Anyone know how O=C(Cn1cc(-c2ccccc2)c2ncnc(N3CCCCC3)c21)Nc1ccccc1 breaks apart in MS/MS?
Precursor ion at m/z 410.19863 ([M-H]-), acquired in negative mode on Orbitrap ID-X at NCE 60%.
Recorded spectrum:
277.14365 [100] C17H17N4-
209.08150 [7] C12H9N4-
208.08690 [4] C13H10N3-
207.07840 [3] C13H9N3-
206.07069 [6] C13H8N3-
92.04969 [3] C6H6N-
